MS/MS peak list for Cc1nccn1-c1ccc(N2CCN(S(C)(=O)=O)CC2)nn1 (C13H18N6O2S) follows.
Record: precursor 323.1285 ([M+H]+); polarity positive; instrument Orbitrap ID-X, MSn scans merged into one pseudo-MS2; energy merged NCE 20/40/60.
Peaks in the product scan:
323.1281 100
134.0710 46
56.0494 21
202.1086 9
188.0929 7
83.0601 6
243.1352 5
135.0788 3
107.0602 2
93.0446 2
119.0601 2
